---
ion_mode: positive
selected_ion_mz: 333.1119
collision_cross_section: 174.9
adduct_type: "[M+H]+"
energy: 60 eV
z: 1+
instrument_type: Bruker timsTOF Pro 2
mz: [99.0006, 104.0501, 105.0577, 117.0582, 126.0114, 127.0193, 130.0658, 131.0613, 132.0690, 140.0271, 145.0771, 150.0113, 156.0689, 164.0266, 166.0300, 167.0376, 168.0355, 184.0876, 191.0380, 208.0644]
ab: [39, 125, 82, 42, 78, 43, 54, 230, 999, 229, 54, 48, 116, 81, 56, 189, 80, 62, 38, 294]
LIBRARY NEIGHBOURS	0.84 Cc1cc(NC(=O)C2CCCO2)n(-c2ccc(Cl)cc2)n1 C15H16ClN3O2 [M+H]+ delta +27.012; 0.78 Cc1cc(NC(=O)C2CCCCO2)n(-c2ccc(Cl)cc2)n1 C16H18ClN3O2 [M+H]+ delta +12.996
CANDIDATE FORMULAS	C16H17ClN4O2 (+1.9 ppm), C12H10F2N10 (-3.5 ppm), C9H14ClFN10O (+6.5 ppm), C11H15ClF2N8 (-9.0 ppm), C16H22ClFO2S (+10.0 ppm); 81 CHNOPSFCl formulas within 10 ppm
FORMULA	C16H17ClN4O2
RDBE	10
SMILES	c1c(Cl)cccc1-n1nc(C)cc1NC(=O)CNC(=O)C1CC1
